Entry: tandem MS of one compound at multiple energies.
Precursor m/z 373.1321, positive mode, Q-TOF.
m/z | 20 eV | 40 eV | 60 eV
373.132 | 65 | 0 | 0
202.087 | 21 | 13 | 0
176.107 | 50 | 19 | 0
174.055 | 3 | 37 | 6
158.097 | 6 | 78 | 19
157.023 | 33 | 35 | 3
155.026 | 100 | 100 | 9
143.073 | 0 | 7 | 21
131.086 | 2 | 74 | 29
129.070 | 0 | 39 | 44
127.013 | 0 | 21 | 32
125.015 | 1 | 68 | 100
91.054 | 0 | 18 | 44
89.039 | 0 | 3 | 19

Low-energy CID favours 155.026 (C8H8ClO+), whereas high-energy CID favours 125.015 (C7H6Cl+).
Adduct	[M+H]+
Fragments	202.087 C12H12NO2+; 176.107 C11H14NO+; 174.055 C10H8NO2+; 158.097 C11H12N+; 155.026 C8H8ClO+; 143.073 C10H9N+; 131.086 C10H11+; 129.070 C10H9+
Formula	C20H21ClN2O3
Smiles	COc1cccc(Cl)c1CNC(=O)N1CCC2(C1)OCc1ccccc12
